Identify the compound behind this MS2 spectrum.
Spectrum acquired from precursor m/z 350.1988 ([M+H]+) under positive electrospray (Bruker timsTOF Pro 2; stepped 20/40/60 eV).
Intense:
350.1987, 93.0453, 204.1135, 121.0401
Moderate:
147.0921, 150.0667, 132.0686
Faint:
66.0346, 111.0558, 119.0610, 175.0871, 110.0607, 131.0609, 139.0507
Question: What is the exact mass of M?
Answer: 349.1903
Question: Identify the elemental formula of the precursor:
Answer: C20H24N5O+
Question: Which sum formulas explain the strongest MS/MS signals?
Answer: 204.1135 C11H14N3O+; 150.0667 C7H8N3O+; 147.0921 C9H11N2+; 121.0401 C6H5N2O+; 93.0453 C5H5N2+
Question: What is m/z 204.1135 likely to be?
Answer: C11H14N3O+
Question: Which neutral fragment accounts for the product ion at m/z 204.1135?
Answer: C9H10N2
Question: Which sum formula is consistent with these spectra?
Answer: C20H23N5O
Question: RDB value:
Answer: 12
Question: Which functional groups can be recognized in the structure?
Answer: amide; benzene ring; piperidine; imidazole
Question: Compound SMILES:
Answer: CCc1nc2ccccc2n1C1CCN(C(=O)c2cnc(C)cn2)CC1
